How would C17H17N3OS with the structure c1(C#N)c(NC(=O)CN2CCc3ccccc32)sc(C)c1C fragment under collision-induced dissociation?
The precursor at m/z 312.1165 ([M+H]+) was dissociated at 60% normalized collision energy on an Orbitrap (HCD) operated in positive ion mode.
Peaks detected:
133.0103 | 3; 132.0804 | 100 [C9H10N+]; 119.0725 | 9 [C8H9N+]; 118.0648 | 5 [C8H8N+]; 117.0569 | 13 [C8H7N+]; 115.0539 | 3 [C9H7+]; 105.0695 | 3 [C8H9+]
